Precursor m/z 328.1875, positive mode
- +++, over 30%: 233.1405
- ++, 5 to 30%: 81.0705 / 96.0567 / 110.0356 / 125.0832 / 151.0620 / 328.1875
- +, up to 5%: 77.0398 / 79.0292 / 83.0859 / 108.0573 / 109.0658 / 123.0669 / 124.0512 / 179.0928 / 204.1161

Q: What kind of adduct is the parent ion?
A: [M+H]+
Q: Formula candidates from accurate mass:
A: C16H21N7O (-1.6 ppm), C10H26ClN7O3 (+5.1 ppm), C12H29N3O5S (-7.9 ppm), C20H25NO3 (-9.8 ppm); 28 CHNOPSFCl formulas within 10 ppm
Q: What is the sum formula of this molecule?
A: C16H21N7O
Q: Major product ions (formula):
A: 233.1405 C12H17N4O+, 179.0928 C8H11N4O+, 151.0620 C6H7N4O+, 125.0832 C5H9N4+, 96.0567 C4H6N3+, 81.0705 C6H9+
Q: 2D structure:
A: O=C(C1CCC(Nc2ncccn2)CC1)N1CCn2ncnc2C1
Q: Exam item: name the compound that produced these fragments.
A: N-[(1r,4r)-4-{5H,6H,7H,8H-[1,2,4]triazolo[1,5-a]pyrazine-7-carbonyl}cyclohexyl]pyrimidin-2-amine
Q: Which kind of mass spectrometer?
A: Bruker timsTOF Pro 2
Q: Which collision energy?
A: 20/40/60 eV combined
Q: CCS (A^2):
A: 182.5
